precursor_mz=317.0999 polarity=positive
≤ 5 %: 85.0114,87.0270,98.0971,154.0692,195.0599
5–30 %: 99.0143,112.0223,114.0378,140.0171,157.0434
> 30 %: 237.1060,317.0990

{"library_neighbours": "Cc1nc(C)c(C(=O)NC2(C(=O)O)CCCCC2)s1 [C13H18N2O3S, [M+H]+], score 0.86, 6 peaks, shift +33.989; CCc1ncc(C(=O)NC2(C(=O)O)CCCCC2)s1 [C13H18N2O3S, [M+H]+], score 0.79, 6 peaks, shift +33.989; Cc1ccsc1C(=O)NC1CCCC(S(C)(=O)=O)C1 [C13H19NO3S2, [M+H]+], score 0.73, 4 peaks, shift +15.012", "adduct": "[M+H]+", "candidate_formulas": "C9H19F2N4O2PS (-2.6 ppm), C13H20N2O3S2 (+3.4 ppm), C11H17FN6S2 (-4.4 ppm); 64 CHNOPSFCl formulas within 10 ppm", "formula": "C13H20N2O3S2", "fragments": "237.1060 C12H17N2OS+; 157.0434 C6H9N2OS+; 140.0171 C6H6NOS+; 114.0378 C5H8NS+; 99.0143 C4H5NS+", "rdbe": "5", "smiles": "CCc1ncsc1C(=O)NC1CCC(S(C)(=O)=O)CC1", "instrument": "Bruker timsTOF Pro 2", "collision_energy": "20/40/60 eV combined", "ccs": "172.3"}
